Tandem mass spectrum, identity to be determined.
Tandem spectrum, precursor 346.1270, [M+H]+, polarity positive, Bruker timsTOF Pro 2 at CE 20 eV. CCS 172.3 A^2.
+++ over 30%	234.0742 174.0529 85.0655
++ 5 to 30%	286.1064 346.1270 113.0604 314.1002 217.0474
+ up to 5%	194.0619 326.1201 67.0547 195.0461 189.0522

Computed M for [M+H]+: 346.1270 - 1.0073 = 345.1197
Taking C16H18F3NO4 from the 69 candidates at 10 ppm (+2.7 ppm error, RDBE 7).
Interpreting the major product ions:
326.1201 C16H18F2NO4+, loss of hydrogen fluoride (FH)
314.1002 C15H15F3NO3+, loss of methanol (CH4O)
286.1064 C16H16NO4+, loss of F3H3
234.0742 C10H11F3NO2+, loss of C6H8O2
217.0474 C10H8F3O2+, loss of C6H11NO2
174.0529 C8H7F3N+, loss of C8H12O4
113.0604 C6H9O2+, loss of C10H10F3NO2
85.0655 C5H9O+, loss of C11H10F3NO3
Q: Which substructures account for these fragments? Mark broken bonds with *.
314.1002 *C(=O)C(NC(=O)C1CCOCC1)c1ccccc1C(F)(F)F
234.0742 *NC(C(=O)OC)c1ccccc1C(F)(F)F
217.0474 *C(C(=O)OC)c1ccccc1C(F)(F)F
174.0529 *NC(*)c1ccccc1C(F)(F)F
These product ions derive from C(=O)(OC)C(NC(=O)C1CCOCC1)c1ccccc1C(F)(F)F, molecular formula C16H18F3NO4.
